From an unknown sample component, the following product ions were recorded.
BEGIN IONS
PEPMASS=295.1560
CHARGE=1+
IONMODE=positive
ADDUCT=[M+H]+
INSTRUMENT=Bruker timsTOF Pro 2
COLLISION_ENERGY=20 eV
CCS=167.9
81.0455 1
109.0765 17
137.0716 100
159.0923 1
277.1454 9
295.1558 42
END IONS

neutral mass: 294.1481
precursor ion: C17H19N4O+
fragments: 277.1454 C17H17N4+, 137.0716 C7H9N2O+, 109.0765 C6H9N2+
neutral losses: H2O (water) to 277.1454
formula: C17H18N4O
rdbe: 11
groups: amide, nitrile, benzene ring, imidazole
smiles: c1nc[nH]c1CC(C)C(=O)NC1(c2cccc(C#N)c2)CC1
